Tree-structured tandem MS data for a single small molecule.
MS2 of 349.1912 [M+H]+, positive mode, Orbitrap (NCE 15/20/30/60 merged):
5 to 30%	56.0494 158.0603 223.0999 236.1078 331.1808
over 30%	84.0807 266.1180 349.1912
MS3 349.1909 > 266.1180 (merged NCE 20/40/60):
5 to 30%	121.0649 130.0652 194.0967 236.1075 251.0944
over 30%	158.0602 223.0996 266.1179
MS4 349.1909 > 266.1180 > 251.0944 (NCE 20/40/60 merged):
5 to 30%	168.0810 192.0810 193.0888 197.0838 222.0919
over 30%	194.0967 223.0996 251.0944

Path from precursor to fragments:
C22H25N2O2+ -(C5H9N)-> C17H16NO2+ -(CH3)-> C16H13NO2+
Question: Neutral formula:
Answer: C22H24N2O2
Question: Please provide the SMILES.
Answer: COc1ccc(-c2cc(C(O)C3CCCCN3)c3ccccc3n2)cc1
